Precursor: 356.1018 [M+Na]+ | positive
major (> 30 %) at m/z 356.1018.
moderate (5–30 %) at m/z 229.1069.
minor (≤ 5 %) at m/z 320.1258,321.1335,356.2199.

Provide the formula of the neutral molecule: C18H20ClNO3. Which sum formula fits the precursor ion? C18H20ClNNaO3+. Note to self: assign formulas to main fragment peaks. 320.1258 C18H19NNaO3+, 229.1069 C12H16NNaO2+. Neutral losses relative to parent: ClH (hydrogen chloride) to 320.1258. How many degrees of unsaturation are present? 9. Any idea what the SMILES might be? CC1CCCN(C(=O)c2ccc(COc3ccccc3Cl)o2)C1. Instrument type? Orbitrap ID-X. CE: NCE 20%.
